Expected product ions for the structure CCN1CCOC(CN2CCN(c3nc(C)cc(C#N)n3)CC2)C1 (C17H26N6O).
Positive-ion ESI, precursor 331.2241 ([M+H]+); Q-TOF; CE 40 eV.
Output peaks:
187.0990 999 C10H11N4+
161.0831 808 C8H9N4+
128.1078 763 C7H14NO+
216.1251 573 C11H14N5+
86.0973 463 C5H12N+
102.0919 332 C5H12NO+
84.0819 222 C5H10N+
201.1021 124
CCS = 189.1
